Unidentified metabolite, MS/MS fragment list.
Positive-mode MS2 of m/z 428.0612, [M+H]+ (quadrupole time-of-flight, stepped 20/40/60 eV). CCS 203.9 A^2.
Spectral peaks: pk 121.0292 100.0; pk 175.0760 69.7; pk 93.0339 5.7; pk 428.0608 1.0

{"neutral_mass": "427.0532", "formula": "C20H18BrN3O3", "rdbe": "13", "groups": "amide; benzene ring; aryl bromide", "smiles": "O=C(NCc1noc(-c2cccc(Br)c2)n1)c1ccc(OCC2CC2)cc1"}
